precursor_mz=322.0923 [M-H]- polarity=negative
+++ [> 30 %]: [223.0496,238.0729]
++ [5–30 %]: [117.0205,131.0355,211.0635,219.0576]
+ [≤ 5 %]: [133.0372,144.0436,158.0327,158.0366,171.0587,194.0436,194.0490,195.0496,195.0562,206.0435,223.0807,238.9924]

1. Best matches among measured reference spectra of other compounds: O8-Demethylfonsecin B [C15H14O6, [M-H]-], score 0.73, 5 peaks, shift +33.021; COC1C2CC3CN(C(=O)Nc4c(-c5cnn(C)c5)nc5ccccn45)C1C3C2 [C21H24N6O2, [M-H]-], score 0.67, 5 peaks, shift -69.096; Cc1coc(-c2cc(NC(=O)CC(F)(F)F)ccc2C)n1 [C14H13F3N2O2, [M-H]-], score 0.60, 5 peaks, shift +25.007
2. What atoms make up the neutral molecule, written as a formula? C14H12F3N5O
3. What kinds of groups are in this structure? aniline nitrogen; benzene ring; imidazole; pyrimidine; trifluoromethyl
4. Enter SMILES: Cn1cnc2c(Nc3cccc(OCC(F)(F)F)c3)ncnc21
5. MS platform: Bruker timsTOF Pro 2
6. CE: 60 eV
7. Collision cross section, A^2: 174.5
